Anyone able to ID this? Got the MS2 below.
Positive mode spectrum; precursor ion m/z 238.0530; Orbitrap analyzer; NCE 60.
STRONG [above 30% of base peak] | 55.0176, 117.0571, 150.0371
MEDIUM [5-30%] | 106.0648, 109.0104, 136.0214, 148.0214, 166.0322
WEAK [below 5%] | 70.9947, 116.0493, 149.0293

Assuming [M+H]+, what neutral mass results? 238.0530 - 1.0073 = 237.0457 Da.
Within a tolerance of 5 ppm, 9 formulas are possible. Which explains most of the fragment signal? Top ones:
C11H11NO3S -1.0 ppm, 100%
C9H5F2N5O -2.1 ppm, 53%
C6H12ClN5OS +2.6 ppm, 25%
C11H9ClFN3 -5.0 ppm, 41%
With C11H11NO3S, the peak at m/z 150.0371 becomes C8H8NS+; with C9H5F2N5O it stays unassigned.
Best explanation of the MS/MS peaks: C11H11NO3S (-1.0 ppm, RDBE 7).
The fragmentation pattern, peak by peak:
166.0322 C8H8NOS+, loss of C3H4O2
150.0371 C8H8NS+, loss of C3H4O3
148.0214 C8H6NS+, loss of C3H6O3
136.0214 C7H6NS+, loss of C4H6O3
117.0571 C8H7N+, loss of C3H5O3S
109.0104 C6H5S+, loss of C5H7NO3
55.0176 C3H3O+, loss of C8H9NO2S
Match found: C11H11NO3S / O=C(O)CCN1C(=O)CSc2ccccc21
